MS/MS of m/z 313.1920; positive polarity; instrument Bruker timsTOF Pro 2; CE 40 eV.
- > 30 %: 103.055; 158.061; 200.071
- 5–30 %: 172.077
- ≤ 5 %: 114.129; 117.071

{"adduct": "[M+H]+", "neutral_mass": "312.1838", "precursor_ion": "C19H25N2O2+", "fragments": "200.071 C12H10NO2+, 172.077 C11H10NO+, 158.061 C10H8NO+, 114.129 C7H16N+", "formula": "C19H24N2O2", "rdbe": "9", "groups": "amide, benzene ring, pyrrolidine", "name": "3-(5-phenyl-1,3-oxazol-2-yl)-1-(2,4,4-trimethylpyrrolidin-1-yl)propan-1-one", "smiles": "CC1CC(C)(C)CN1C(=O)CCc1ncc(-c2ccccc2)o1"}
